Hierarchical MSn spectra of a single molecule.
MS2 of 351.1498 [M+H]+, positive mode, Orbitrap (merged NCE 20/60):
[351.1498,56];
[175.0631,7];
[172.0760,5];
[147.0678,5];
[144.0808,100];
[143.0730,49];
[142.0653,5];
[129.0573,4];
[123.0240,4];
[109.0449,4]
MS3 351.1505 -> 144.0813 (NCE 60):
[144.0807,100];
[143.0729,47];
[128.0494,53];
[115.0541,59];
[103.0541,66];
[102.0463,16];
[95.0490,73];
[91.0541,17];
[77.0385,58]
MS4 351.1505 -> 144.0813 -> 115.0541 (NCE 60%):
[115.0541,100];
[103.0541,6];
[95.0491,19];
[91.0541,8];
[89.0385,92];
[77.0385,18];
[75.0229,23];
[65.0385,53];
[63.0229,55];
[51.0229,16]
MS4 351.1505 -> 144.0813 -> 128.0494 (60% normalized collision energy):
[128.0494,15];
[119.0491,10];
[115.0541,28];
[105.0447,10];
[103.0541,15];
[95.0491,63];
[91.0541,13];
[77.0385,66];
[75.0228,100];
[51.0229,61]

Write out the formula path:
C21H20FN2O2+ -(C11H10FNO2)-> C10H10N+ -(CH3N)-> C9H7+
C21H20FN2O2+ -(C11H10FNO2)-> C10H10N+ -(CH4)-> C9H6N+
FORMULA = C21H19FN2O2
SMILES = c1ccc2nc(C)cc(C(=O)N3CCC(O)(c4ccc(F)cc4)C3)c2c1
